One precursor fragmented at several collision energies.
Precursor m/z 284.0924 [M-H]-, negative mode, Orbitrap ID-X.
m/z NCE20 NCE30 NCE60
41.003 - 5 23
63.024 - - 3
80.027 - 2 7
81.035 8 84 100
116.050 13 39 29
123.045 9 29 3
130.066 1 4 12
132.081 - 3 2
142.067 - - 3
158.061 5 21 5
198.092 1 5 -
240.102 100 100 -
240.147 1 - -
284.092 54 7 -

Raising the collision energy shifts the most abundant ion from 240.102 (C15H14NO2-) to 81.035 (C5H5O-).
- Based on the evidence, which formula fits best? C16H15NO4
- What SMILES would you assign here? Cc1ccc(C(=O)N2CC(CC(=O)O)c3ccccc32)o1
